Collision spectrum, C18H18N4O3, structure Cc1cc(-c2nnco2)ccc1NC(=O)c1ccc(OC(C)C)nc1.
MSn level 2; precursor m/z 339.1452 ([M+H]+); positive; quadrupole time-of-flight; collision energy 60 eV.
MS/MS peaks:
134.0605 | 1.00
122.0239 | 0.86
106.0653 | 0.32
94.0287 | 0.23
135.0443 | 0.13
79.0543 | 0.10
77.0384 | 0.08
133.0762 | 0.04
107.0495 | 0.03
131.0609 | 0.03
159.0551 | 0.03
66.0338 | 0.03
78.0337 | 0.02
